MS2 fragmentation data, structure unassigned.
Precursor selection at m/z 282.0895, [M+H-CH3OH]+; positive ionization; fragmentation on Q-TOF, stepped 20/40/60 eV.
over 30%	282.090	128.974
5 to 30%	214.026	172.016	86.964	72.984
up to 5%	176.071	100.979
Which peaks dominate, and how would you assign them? 214.026 C9H9ClNO3+, 172.016 C7H7ClNO2+, 128.974 C5H2ClO2+
Suggest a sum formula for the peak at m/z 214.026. C9H9ClNO3+
What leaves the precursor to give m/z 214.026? C5H8
Which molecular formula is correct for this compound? C15H20ClNO4
Determine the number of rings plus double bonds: 6
Which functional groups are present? amide; methoxy; morpholine; furan; aryl chloride
What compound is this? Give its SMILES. COC1CCCC1C1COCCN1C(=O)c1ccoc1Cl
Assigned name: 4-(2-chlorofuran-3-carbonyl)-3-(2-methoxycyclopentyl)morpholine
